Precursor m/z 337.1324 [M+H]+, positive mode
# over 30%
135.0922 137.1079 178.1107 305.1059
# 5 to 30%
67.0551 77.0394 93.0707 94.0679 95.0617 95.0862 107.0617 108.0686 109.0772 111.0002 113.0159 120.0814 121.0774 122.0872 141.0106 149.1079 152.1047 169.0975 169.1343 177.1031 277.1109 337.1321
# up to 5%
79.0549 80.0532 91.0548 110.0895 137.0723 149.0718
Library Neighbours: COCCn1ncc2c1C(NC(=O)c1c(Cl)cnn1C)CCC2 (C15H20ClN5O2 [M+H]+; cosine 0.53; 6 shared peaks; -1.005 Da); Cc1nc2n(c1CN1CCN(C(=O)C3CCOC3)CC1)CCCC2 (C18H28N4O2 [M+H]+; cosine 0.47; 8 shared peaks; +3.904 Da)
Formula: C17H21ClN2O3
Precursor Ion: C17H22ClN2O3+
Diagnostic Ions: 77.0394 = phenyl
Rdbe: 8
Name: 5-[(2-chlorophenoxy)methyl]-3-[1-(2-methoxyethyl)cyclopentyl]-1,2,4-oxadiazole
Smiles: COCCC1(c2noc(COc3ccccc3Cl)n2)CCCC1
Instrument: Bruker timsTOF Pro 2
Collision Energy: stepped 20/40/60 eV
Ccs: 174.9
